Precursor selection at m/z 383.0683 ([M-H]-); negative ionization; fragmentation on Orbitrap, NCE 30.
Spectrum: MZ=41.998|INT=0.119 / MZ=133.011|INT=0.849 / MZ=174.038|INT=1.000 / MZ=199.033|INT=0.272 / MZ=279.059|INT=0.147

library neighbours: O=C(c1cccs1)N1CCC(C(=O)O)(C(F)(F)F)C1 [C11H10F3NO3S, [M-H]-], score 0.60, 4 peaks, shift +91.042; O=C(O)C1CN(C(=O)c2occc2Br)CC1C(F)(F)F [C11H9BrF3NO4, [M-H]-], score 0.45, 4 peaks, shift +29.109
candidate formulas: C17H15F3N2O3S (+0.1 ppm), C22H12N2O5 (+2.5 ppm), C9H15Cl2FN10O2 (+4.0 ppm), C14H16N4O7S (+4.2 ppm); 100 CHNOPSFCl formulas within 5 ppm
formula: C17H15F3N2O3S
precursor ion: C17H14F3N2O3S-
smiles: c1cccc(-c2nc(C)sc2C(=O)N2CC(C(=O)O)C(C(F)(F)F)C2)c1
